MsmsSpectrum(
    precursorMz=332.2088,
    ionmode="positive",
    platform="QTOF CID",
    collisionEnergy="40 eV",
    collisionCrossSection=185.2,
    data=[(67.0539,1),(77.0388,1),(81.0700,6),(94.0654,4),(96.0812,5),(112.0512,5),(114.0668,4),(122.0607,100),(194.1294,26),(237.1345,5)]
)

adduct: [M+H]+
formula: C17H25N5O2
precursor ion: C17H26N5O2+
fragments: 194.1294 C10H16N3O+, 122.0607 C7H8NO+, 81.0700 C6H9+
groups: amide
smiles: Cc1ccc(C(=O)NC2CCCCC2Cc2n[nH]c(=O)n2C)n1C
